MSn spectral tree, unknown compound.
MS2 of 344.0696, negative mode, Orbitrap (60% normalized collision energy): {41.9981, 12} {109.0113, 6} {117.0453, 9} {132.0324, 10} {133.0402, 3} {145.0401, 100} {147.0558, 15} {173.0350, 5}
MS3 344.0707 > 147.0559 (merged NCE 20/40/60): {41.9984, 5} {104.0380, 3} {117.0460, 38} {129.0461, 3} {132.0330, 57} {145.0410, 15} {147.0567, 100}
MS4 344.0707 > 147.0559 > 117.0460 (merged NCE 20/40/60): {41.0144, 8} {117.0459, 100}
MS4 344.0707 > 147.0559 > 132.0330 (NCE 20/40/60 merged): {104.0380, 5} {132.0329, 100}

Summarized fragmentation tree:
C16H14N3O4S- -(C8H7NO3S)-> C8H7N2O- -(CH2O)-> C7H5N2-
C16H14N3O4S- -(C8H7NO3S)-> C8H7N2O- -(CH3)-> C7H4N2O-
Question: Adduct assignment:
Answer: [M-H]-
Question: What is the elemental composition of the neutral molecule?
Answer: C16H15N3O4S
Question: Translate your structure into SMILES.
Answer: O=C(O)CC(NC(=O)Cn1c(=O)[nH]c2ccccc21)c1cccs1
